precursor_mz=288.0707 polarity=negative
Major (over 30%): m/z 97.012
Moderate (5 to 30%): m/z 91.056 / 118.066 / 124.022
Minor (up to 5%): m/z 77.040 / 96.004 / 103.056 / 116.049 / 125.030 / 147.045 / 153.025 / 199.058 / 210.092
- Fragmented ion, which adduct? [M-H]-
- Formula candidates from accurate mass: C15H15NO3S (+2.5 ppm), C10H22Cl2NO2P (+5.0 ppm), C9H16N5O2PS (+6.0 ppm); 34 CHNOPSFCl formulas within 10 ppm
- Candidate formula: C15H15NO3S
- Ion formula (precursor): C15H14NO3S-
- Assign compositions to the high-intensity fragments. 124.022 C6H6NS-; 118.066 C8H8N-; 103.056 C8H7-; 97.012 C5H5S-; 91.056 C7H7-
- Proposed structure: c1scc(C)c1C(=O)NC(Cc1ccccc1)C(=O)O
- So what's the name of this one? (2R)-2-[(4-methylthiophen-3-yl)formamido]-3-phenylpropanoic acid
- MS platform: Bruker timsTOF Pro 2
- Energy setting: 40 eV
- CCS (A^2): 167.8
